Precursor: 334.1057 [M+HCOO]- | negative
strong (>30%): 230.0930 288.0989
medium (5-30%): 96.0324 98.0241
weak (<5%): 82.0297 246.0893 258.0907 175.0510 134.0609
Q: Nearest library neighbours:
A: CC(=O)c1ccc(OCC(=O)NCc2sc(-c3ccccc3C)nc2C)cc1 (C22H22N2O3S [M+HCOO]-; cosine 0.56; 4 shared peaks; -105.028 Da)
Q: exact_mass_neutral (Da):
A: 289.1063
Q: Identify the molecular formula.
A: C14H15N3O4
Q: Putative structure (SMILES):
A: Cc1cc(OCC(=O)NCc2cccc(C(N)=O)c2)no1
Q: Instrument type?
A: Bruker timsTOF Pro 2
Q: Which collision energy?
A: stepped 20/40/60 eV
Q: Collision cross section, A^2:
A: 170.5
